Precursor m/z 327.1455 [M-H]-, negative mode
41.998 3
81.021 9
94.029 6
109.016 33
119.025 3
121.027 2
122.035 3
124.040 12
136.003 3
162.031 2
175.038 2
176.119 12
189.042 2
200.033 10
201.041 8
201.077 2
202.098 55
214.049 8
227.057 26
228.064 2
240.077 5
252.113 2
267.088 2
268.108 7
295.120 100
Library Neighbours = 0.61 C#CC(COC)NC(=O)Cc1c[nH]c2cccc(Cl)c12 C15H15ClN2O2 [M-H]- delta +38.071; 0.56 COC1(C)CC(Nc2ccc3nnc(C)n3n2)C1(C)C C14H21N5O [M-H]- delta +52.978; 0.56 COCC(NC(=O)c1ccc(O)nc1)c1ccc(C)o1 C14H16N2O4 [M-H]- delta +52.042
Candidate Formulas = C12H20F4N4O2 (+1.6 ppm), C12H29ClN4S2 (+1.7 ppm), C17H20N4O3 (-2.3 ppm); 23 CHNOPSFCl formulas within 5 ppm
Formula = C17H20N4O3
Fragments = 295.120 C16H15N4O2-, 227.057 C11H7N4O2-, 202.098 C11H12N3O-, 176.119 C10H14N3-, 124.040 C6H6NO2-
Smiles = COc1cc[nH]c(=O)c1C(=O)Nc1cc(C2CC3CCC2C3)[nH]n1
Name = N-(5-{bicyclo[2.2.1]heptan-2-yl}-1H-pyrazol-3-yl)-4-methoxy-2-oxo-1,2-dihydropyridine-3-carboxamide
Instrument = Orbitrap ID-X
Collision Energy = NCE 60%
